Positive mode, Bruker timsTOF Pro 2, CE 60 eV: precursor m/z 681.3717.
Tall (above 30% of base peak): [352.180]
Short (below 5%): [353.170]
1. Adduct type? [2M+Na]+
2. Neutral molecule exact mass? 329.1903
3. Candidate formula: C19H24FN3O
4. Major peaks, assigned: 352.180 C19H24FN3NaO+
